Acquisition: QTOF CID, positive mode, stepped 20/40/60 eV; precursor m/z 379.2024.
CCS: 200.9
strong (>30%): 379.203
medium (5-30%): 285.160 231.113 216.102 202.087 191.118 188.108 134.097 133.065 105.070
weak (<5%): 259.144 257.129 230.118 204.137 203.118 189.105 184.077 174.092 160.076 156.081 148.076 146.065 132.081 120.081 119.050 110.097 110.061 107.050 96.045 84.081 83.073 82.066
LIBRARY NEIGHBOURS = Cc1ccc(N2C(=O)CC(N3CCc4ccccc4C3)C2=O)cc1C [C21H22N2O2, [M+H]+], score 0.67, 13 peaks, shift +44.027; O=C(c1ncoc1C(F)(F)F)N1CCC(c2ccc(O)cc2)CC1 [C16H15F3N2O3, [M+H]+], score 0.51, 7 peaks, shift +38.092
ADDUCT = [M+H]+
NEUTRAL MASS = 378.1943
FORMULA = C23H26N2O3
RDBE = 12
SMILES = Cc1cccc(C)c1N1C(=O)CC(N2CCC(c3ccc(O)cc3)CC2)C1=O
